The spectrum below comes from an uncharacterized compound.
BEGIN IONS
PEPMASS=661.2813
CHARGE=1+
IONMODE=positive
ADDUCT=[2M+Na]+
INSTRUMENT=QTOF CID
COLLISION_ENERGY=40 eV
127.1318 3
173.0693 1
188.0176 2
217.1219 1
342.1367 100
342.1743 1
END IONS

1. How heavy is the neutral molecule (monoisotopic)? 319.1467
2. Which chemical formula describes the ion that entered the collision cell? C30H42N10NaO2S2+
3. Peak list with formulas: 342.1367 C15H21N5NaOS+
4. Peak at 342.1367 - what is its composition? C15H21N5NaOS+
5. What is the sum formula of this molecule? C15H21N5OS
6. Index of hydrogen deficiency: 8
7. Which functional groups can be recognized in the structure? amide, primary amine, piperidine, thiophene
8. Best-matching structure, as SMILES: CC(N)C1CCCN(C(=O)c2cn(Cc3cccs3)nn2)C1
